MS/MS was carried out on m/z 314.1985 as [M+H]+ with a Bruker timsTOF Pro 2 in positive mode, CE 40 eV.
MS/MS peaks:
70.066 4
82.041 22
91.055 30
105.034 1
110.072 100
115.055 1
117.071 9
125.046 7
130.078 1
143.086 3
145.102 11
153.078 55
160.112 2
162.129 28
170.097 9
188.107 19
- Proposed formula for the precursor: C17H24N5O+
- Major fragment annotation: 188.107 C12H14NO+, 170.097 C12H12N+, 162.129 C11H16N+, 153.078 C6H9N4O+, 145.102 C11H13+, 110.072 C5H8N3+, 91.055 C7H7+, 82.041 C3H4N3+
- What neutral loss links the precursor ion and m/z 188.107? C5H10N4
- Which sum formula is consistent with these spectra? C17H23N5O
- What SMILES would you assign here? CCn1ncnc1CNC(=O)N1CCCC(c2ccccc2)C1
